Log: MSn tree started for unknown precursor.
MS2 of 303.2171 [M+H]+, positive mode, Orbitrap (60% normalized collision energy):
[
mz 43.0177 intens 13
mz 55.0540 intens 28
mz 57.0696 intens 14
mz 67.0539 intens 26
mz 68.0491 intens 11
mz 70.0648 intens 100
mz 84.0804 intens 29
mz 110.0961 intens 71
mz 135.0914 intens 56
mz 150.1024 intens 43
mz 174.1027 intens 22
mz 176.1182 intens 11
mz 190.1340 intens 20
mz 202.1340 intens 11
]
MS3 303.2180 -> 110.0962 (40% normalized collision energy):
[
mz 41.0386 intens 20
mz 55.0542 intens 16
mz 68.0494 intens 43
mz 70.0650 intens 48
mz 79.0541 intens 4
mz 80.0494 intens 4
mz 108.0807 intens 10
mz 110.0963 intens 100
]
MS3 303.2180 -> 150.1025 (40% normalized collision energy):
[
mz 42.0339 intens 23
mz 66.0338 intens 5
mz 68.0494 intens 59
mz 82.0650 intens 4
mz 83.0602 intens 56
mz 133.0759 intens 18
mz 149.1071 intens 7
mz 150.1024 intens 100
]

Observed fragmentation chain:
C17H27N4O+ -(C10H15N3O)-> C7H12N+
C17H27N4O+ -(C9H15NO)-> C8H12N3+
FORMULA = C17H26N4O
SMILES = Cc1cc(NC2CCN(C3CCOCC3)C2)nc(C2CC2)n1
